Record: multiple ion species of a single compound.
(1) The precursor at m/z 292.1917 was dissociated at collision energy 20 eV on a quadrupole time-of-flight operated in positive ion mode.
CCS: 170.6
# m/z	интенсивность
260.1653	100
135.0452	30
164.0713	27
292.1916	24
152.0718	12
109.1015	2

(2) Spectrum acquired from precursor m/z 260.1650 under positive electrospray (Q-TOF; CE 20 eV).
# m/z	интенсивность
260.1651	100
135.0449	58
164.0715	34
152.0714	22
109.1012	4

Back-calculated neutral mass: 291.1844 from 292.1917 as [M+H]+; 291.1839 from 260.1650 as [M+H-CH3OH]+.
Question: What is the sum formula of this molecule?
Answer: C17H25NO3
Question: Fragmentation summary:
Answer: from the [M+H]+ precursor, 260.1653 C16H22NO2+, 164.0713 C9H10NO2+, 152.0718 C8H10NO2+, 135.0452 C8H7O2+
Question: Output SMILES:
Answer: COC1CCC(C)(CNC(=O)c2occ3c2CCC3)CC1
Question: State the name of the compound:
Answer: N-[(4-methoxy-1-methylcyclohexyl)methyl]-4H,5H,6H-cyclopenta[c]furan-1-carboxamide
